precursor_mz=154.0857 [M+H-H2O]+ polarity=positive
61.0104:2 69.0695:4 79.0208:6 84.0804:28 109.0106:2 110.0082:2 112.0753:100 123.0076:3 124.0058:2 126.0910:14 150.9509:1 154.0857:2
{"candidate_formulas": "C8H13NO3 (-3.2 ppm)", "formula": "C8H13NO3", "precursor_ion": "C8H12NO2+", "fragments": "126.0910 C7H12NO+; 112.0753 C6H10NO+; 84.0804 C5H10N+", "rdbe": "3", "smiles": "N1(C(C)=O)CCCC(C(=O)O)C1", "instrument": "Orbitrap ID-X", "collision_energy": "NCE 20%"}
